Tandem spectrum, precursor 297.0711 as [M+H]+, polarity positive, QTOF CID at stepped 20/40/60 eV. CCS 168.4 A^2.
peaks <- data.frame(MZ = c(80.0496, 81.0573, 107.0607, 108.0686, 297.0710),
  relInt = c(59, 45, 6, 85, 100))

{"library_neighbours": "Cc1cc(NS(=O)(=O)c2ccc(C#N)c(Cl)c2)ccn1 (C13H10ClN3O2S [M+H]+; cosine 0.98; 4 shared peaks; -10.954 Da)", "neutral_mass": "296.0631", "formula": "C13H13FN2O3S", "precursor_ion": "C13H14FN2O3S+", "fragments": "108.0686 C6H8N2+; 107.0607 C6H7N2+; 80.0496 C5H6N+", "smiles": "c1cc(NS(=O)(=O)c2ccc(F)c(OC)c2)cnc1C"}
